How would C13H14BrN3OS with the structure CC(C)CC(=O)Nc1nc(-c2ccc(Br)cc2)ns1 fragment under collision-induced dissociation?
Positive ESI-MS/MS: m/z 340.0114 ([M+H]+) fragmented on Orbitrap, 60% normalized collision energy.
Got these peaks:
mass_to_charge: [43.029, 47.990, 57.070, 75.001, 85.065, 135.014, 177.036, 180.952, 181.960, 213.932, 228.943, 255.954]
height: [4, 3, 20, 62, 2, 10, 4, 8, 16, 100, 3, 42]
ann: [null, null, "C4H9+", null, "C5H9O+", null, "C8H7N3S+", null, null, null, null, "C8H7BrN3S+"]
